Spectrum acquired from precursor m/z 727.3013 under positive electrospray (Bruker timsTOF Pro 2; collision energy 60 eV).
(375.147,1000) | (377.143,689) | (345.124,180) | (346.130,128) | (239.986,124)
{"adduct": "[2M+Na]+", "formula": "C18H25ClN2O3", "smiles": "COc1ccc(CCNC(=O)N2CCOC(C)(C3CC3)C2)c(Cl)c1"}
